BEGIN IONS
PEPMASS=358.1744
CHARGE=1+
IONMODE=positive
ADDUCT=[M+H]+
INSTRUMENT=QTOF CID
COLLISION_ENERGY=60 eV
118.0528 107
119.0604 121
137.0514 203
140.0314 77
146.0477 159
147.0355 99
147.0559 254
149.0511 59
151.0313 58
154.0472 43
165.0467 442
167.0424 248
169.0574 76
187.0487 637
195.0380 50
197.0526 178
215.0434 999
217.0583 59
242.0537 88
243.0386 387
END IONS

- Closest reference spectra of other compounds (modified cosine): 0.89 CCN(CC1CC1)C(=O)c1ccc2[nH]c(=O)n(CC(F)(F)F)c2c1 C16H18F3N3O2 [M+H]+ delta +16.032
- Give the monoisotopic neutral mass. 357.1664
- Which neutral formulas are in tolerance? C17H22F3N3O2 (+2.0 ppm), C13H29FN3O3PS (+5.6 ppm), C19H29ClFNS (-6.2 ppm); 55 CHNOPSFCl formulas within 10 ppm
- Based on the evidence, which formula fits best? C17H22F3N3O2
- Ion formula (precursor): C17H23F3N3O2+
- Peak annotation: 243.0386 C10H6F3N2O2+, 242.0537 C10H7F3N3O+, 215.0434 C9H6F3N2O+, 197.0526 C9H7F2N2O+, 187.0487 C8H6F3N2+, 146.0477 C8H6N2O+, 119.0604 C7H7N2+, 118.0528 C7H6N2+
- Propose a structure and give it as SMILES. CCC(C)CN(CC)C(=O)c1ccc2[nH]c(=O)n(CC(F)(F)F)c2c1
- Name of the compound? N-ethyl-N-(2-methylbutyl)-2-oxo-3-(2,2,2-trifluoroethyl)-2,3-dihydro-1H-1,3-benzodiazole-5-carboxamide
